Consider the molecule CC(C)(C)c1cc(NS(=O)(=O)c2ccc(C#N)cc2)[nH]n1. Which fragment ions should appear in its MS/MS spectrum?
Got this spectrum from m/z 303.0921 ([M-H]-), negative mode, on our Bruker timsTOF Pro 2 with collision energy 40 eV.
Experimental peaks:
(303.092 | 0.03) "C14H15N4O2S-"
(287.060 | 0.06) "C13H11N4O2S-"
(239.129 | 0.07)
(223.098 | 0.09)
(165.997 | 0.41) "C7H4NO2S-"
(138.104 | 0.06) "C7H12N3-"
(118.029 | 0.94)
(117.045 | 0.02)
(102.034 | 1.00) "C7H4N-"
CCS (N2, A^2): 181.8
